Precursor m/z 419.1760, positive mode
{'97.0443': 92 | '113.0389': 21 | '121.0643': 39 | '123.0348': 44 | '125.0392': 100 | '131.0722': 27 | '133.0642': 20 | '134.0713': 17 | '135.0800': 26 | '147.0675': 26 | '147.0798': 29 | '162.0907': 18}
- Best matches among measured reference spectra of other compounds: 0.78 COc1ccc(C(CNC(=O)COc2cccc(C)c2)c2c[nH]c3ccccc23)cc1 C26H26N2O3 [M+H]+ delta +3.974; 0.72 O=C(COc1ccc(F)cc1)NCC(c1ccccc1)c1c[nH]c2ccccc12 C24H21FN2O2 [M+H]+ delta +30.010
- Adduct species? [M+H]+
- What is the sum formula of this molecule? C25H23FN2O3
- Identify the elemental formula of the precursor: C25H24FN2O3+
- Product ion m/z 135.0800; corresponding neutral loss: C16H13FN2O2
- What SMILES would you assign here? COc1ccc(C(CNC(=O)COc2ccc(F)cc2)c2c[nH]c3ccccc23)cc1
- Instrument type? Orbitrap ID-X
- CE: NCE 60%
